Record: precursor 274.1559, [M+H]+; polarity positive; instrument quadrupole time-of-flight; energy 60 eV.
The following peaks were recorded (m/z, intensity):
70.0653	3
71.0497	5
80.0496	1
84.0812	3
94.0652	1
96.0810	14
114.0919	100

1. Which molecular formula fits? C15H19N3O2
2. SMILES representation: Cc1ccc(-c2noc(CN3CCC(O)CC3)n2)cc1
3. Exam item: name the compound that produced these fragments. 1-{[3-(4-methylphenyl)-1,2,4-oxadiazol-5-yl]methyl}piperidin-4-ol
